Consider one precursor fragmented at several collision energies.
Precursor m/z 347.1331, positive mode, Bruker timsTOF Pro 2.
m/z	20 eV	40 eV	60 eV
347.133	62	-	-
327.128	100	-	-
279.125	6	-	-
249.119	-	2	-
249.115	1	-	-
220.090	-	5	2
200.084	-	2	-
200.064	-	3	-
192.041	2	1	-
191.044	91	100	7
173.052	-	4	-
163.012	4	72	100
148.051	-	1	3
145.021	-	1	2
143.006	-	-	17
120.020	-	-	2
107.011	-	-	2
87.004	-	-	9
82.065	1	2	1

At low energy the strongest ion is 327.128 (C14H17F2N4O3+), but at high energy 163.012 (C5H2F3N2O+) outgrows it.
{"adduct": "[M+H]+", "fragments": "327.128 C14H17F2N4O3+; 191.044 C7H6F3N2O+; 163.012 C5H2F3N2O+", "formula": "C14H17F3N4O3", "smiles": "CCn1cc(C(=O)N2CCC3OCC(=O)NC3C2)c(C(F)(F)F)n1"}
